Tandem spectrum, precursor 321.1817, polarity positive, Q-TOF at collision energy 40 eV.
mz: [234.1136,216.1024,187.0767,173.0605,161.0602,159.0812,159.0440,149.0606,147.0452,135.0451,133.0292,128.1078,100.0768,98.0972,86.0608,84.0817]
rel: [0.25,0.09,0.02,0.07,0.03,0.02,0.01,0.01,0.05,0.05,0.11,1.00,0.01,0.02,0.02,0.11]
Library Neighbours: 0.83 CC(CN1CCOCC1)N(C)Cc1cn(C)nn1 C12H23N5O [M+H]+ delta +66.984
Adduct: [M+H]+
Formula: C17H24N2O4
Fragments: 234.1136 C13H16NO3+; 128.1078 C7H14NO+; 84.0817 C5H10N+
Groups: carboxylic acid; tertiary amine; benzene ring; morpholine
Smiles: C(C(C)N1CCOc2c(cccc2C(=O)O)C1)N1CCOCC1
